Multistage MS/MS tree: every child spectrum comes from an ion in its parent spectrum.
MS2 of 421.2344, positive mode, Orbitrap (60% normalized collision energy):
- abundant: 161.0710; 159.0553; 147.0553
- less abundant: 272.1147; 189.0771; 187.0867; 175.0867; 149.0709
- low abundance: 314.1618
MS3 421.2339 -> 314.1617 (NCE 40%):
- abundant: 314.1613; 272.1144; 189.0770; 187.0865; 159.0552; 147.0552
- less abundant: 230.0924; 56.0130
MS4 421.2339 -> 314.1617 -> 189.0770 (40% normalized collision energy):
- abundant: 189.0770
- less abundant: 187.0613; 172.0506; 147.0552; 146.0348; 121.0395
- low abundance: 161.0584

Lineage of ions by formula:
C23H29N6O2+ -(C7H9N)-> C16H20N5O2+ -(C7H11NO)-> C9H9N4O+
- Ion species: [M+H]+
- MolecularFormula: C23H28N6O2
- SMILES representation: CC(C)c1noc(-c2cccnc2N2CCCN(C(=O)NCc3ccccc3)CC2)n1
- What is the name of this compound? N-BENZYL-4-{3-[3-(PROPAN-2-YL)-1,2,4-OXADIAZOL-5-YL]PYRIDIN-2-YL}-1,4-DIAZEPANE-1-CARBOXAMIDE
